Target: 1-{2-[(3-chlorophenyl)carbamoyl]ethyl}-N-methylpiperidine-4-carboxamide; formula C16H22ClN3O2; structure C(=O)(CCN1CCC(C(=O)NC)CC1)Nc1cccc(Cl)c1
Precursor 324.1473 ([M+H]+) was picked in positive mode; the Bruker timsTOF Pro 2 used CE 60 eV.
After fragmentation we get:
{68.0495, 4} [C4H6N+];{69.0702, 8} [C5H9+];{79.0542, 5} [C6H7+];{80.0493, 3} [C5H6N+];{81.0573, 7} [C5H7N+]
{84.0810, 10} [C5H10N+];{91.0543, 3} [C7H7+];{94.0652, 13} [C6H8N+];{96.0453, 3} [C5H6NO+];{96.0810, 100} [C6H10N+]
{98.0966, 6} [C6H12N+];{112.0761, 65} [C6H10NO+];{124.0759, 8} [C7H10NO+];{126.0109, 2} [C6H5ClN+];{126.0918, 59} [C7H12NO+]
{155.1187, 31} [C8H15N2O+]
CCS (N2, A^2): 179.4
